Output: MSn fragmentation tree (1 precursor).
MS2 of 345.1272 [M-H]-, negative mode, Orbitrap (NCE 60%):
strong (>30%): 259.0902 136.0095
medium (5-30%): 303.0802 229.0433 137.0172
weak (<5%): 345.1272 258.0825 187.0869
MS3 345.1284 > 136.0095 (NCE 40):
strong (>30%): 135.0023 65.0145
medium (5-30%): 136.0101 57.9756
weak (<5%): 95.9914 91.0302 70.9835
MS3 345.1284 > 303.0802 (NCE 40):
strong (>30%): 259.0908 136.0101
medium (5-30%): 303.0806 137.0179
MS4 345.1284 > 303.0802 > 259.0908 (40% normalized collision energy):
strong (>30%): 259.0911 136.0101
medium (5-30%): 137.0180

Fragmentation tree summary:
C18H21N2O3S- -(C12H17O3)-> C6H4N2S-
C18H21N2O3S- -(C3H6)-> C15H15N2O3S- -(CO2)-> C14H15N2OS-
{"formula": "C18H22N2O3S", "smiles": "Cc1c(C(=O)OC(C)C)sc(NC(=O)C2CC3CCC2C3)c1C#N"}
